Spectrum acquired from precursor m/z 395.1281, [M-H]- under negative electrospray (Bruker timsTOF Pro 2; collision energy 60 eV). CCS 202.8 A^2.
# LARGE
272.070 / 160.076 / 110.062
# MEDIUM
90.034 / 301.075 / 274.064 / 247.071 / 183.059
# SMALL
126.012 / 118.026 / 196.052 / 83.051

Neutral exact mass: 396.1353
Ion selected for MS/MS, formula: C21H20ClN4O2-
Give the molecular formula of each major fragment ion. 90.034 C6H4N-
Which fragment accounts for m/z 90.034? C6H4N-
Which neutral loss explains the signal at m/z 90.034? C15H16ClN3O2
Which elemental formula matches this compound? C21H21ClN4O2
Anyone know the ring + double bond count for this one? 13
Substructure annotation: amide, benzene ring, pyrazole, aryl chloride
What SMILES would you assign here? Cc1cc(NC(=O)c2cc(NC(=O)C(C)C)ccc2Cl)n(-c2ccccc2)n1
